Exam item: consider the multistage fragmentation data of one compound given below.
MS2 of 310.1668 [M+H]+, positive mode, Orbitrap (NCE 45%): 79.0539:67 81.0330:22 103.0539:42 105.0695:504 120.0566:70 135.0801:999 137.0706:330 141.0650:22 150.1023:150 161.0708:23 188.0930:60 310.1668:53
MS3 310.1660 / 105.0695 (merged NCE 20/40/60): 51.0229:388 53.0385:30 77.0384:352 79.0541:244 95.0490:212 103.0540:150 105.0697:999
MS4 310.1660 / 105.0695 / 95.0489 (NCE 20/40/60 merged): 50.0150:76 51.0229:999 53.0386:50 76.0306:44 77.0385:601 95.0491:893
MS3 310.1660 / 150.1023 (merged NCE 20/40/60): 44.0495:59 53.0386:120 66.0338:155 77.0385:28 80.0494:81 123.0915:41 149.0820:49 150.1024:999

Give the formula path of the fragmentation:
C17H20N5O+, minus C9H11N5O gives C8H9+
FORMULA	C17H19N5O
SMILES	O(C)c1ccccc1CCNc1cc(-n2cc(C)cn2)ncn1
